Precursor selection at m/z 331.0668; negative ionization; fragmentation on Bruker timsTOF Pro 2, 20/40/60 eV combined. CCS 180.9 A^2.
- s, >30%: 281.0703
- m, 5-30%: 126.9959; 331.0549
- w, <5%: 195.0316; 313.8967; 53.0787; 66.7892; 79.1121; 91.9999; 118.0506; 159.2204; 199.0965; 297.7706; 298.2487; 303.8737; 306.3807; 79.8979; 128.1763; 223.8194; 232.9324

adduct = [M-H]-
neutral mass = 332.0739
candidate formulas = C14H15ClF2N2O3 (+0.5 ppm), C15H19ClFO3P (-1.1 ppm), C17H14ClFN2O2 (+3.9 ppm), C12H19F3O3S2 (+3.9 ppm), C10H19F2N2O4PS (-9.2 ppm); 91 CHNOPSFCl formulas within 10 ppm
formula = C14H15ClF2N2O3
fragments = 281.0703 C13H14ClN2O3-
groups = amide, lactam, benzene ring, aryl chloride
smiles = O=C1CCCC(CNC(=O)c2cc(Cl)ccc2OC(F)F)N1
